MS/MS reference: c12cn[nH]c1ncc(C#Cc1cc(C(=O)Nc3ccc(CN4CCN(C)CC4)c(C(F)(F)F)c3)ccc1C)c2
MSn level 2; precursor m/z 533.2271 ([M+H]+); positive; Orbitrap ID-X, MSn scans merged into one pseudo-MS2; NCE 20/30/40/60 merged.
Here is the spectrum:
   mass/charge      intensity            ion
--------------------------------------------
       260.081           1000     C16H10N3O+
       101.107            443       C5H13N2+
       232.087            141      C15H10N3+
       204.081            140
       231.079             99
       205.076             97
       533.227             83   C29H28F3N6O+
       169.065             56
       203.073             52
       178.065             51
       176.062             49
       433.127             47   C24H16F3N4O+
